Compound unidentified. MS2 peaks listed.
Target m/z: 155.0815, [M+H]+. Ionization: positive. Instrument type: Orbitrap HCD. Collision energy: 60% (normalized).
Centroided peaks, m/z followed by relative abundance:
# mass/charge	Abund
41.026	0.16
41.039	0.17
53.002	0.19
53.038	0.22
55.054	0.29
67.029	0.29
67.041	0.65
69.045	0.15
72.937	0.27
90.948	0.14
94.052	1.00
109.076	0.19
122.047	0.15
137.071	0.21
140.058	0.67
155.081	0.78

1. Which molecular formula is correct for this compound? C7H10N2O2
2. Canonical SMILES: CC(C)c1cc(C(=O)O)n[nH]1
